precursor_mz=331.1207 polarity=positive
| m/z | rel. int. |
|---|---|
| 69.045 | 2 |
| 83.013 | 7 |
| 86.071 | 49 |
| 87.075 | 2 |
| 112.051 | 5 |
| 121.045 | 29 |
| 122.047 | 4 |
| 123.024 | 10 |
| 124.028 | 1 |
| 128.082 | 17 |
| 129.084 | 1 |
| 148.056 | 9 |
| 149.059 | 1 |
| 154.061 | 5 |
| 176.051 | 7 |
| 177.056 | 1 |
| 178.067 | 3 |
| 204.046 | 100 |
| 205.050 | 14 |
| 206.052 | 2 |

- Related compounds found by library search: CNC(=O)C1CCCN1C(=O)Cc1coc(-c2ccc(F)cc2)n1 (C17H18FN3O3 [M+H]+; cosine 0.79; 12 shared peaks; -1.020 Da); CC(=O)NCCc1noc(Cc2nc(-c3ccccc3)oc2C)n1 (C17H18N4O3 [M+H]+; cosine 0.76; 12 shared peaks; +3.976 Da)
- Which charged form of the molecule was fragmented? [M+H]+
- Determine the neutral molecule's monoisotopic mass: 330.1128
- Proposed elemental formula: C16H15FN4O3
- Fragment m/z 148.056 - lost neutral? C7H9N3O3
- Connectivity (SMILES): c1oc(-c2ccc(F)cc2)nc1Cc1nc(CCNC(C)=O)no1
- Instrument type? Bruker timsTOF Pro 2
- Energy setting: 40 eV
- Collision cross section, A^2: 169.2
